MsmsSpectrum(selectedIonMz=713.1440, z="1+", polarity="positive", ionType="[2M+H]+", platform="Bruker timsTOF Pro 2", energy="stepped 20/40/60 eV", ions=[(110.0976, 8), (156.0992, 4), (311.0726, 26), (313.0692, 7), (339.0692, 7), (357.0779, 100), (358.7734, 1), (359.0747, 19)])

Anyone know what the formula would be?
C16H18Cl2N2O3
Give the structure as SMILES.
CC1(C(=O)O)CCN(C2CCN(c3ccc(Cl)cc3Cl)C2=O)C1
